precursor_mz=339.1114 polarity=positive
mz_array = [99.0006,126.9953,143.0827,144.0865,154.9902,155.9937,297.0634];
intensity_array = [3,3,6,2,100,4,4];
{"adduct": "[M+H]+", "candidate_formulas": "C9H19ClN8O2S (+0.3 ppm), C16H19ClN2O4 (+2.3 ppm), C14H24ClO5P (-2.6 ppm), C12H17F3N4O2S (+5.0 ppm); 82 CHNOPSFCl formulas within 10 ppm", "formula": "C16H19ClN2O4", "groups": "amide; carbamate; benzene ring; aryl chloride", "smiles": "CC(C)Oc1ccc(C(=O)N2CC3(CN(C)C(=O)O3)C2)c(Cl)c1", "instrument": "Bruker timsTOF Pro 2", "collision_energy": "40 eV", "ccs": "185.8"}
